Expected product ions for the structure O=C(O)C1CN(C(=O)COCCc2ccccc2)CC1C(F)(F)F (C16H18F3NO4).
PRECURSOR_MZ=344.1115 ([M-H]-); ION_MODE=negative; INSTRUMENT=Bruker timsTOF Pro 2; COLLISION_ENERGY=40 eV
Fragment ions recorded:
(74.0240, 0.59) "C2H4NO2-"; (76.0188, 0.08) "C5H2N-"; (86.0238, 1.00) "C3H4NO2-"; (90.0337, 0.16) "C6H4N-"
(91.0539, 0.09) "C7H7-"; (94.0300, 0.24) "C5H4NO-"; (107.0365, 0.12); (108.0446, 0.40) "C6H6NO-"
(109.0269, 0.65) "C4H4F3-"; (113.0043, 0.46) "C5H2FO2-"; (118.0299, 0.12) "C7H4NO-"; (118.0478, 0.10) "C5H6F2N-"
(122.0247, 0.14) "C6H4NO2-"; (134.0246, 0.19) "C7H4NO2-"; (135.0325, 0.49) "C7H5NO2-"; (136.0404, 0.61) "C7H6NO2-"
(138.0366, 0.26); (142.0314, 0.12) "C6H5FNO2-"; (162.0357, 0.21); (182.0438, 0.54) "C6H7F3NO2-"
Ion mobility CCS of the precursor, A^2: 185.0
